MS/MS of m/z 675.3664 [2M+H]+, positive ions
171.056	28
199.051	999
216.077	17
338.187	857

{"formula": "C20H23N3O2", "fragments": "338.187 C20H24N3O2+, 199.051 C11H7N2O2+", "groups": "amide, benzene ring, piperidine", "name": "(4aR,8aR)-1-[3-(pyrazin-2-yloxy)benzoyl]-decahydroquinoline", "smiles": "n1ccnc(Oc2cccc(C(=O)N3CCCC4CCCCC43)c2)c1", "instrument": "Bruker timsTOF Pro 2", "collision_energy": "60 eV", "ccs": "257.5"}
